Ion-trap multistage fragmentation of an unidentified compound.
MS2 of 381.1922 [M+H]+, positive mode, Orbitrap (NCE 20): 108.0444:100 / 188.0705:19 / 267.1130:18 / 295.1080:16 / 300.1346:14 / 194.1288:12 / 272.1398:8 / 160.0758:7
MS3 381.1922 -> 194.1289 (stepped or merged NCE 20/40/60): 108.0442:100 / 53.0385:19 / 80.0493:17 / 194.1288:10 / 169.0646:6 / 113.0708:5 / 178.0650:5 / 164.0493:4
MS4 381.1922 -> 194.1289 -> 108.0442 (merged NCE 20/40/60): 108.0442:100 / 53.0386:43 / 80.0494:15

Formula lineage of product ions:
C21H25N4O3+ -(C11H9NO2)-> C10H16N3O+ -(C4H10N2)-> C6H6NO+
{"formula": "C21H24N4O3", "smiles": "COc1ccc2[nH]cc(CC(=O)N3CCN(C(=O)c4cccn4C)CC3)c2c1"}
